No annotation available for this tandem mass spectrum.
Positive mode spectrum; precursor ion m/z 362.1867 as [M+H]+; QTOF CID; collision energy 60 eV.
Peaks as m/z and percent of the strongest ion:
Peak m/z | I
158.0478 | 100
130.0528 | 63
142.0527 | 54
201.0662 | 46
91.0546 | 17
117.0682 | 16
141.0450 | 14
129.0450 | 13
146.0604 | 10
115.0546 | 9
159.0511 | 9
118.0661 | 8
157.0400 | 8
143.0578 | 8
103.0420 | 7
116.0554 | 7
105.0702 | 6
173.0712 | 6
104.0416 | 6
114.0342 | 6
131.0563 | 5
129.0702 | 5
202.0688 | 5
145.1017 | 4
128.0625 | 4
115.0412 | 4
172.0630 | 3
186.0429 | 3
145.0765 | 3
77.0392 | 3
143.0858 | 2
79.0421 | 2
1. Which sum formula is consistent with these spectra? C22H23N3O2
2. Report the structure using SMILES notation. COc1ccc(-n2ccc(C(=O)NCC3(C)Cc4ccccc4C3)n2)cc1
